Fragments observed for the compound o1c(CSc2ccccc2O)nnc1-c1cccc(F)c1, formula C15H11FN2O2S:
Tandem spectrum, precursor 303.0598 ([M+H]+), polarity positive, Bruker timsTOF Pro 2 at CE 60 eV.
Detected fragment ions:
74.016 ... 6
75.024 ... 20
82.022 ... 4
95.030 ... 100
101.039 ... 22
109.032 ... 48
121.045 ... 20
122.040 ... 8
123.024 ... 41
136.044 ... 46
149.051 ... 3
